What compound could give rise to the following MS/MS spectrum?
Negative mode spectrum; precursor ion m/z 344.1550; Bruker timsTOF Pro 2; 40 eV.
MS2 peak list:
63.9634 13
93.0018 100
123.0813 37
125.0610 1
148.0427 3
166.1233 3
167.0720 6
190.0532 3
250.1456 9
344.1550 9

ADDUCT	[M-H]-
NEUTRAL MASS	345.1610
FORMULA	C16H27NO5S
GROUPS	carboxylic acid, amide, piperidine
SMILES	CCS(=O)(=O)C1CCN(C(=O)CC2(CC(=O)O)CCCC2)CC1
